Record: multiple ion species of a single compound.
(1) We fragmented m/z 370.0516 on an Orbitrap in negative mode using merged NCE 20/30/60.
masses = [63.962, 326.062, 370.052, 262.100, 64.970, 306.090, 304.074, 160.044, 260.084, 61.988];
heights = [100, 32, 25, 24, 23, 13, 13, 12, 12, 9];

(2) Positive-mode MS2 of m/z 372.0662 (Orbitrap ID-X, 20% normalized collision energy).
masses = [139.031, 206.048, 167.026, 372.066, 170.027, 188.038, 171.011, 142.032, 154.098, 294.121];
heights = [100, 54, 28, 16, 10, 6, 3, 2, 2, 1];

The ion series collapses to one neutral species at 371.0589 from 370.0516 as [M-H]-, 371.0589 from 372.0662 as [M+H]+.
What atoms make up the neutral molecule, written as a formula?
C16H18ClNO5S
Which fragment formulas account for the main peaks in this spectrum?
from the [M+H]+ precursor, 206.048 C7H12NO4S+, 188.038 C7H10NO3S+, 170.027 C7H8NO2S+, 167.026 C9H8ClO+, 139.031 C8H8Cl+
Putative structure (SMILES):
O=C(O)C1CCS(=O)(=O)C12CN(C(=O)CCc1ccccc1Cl)C2
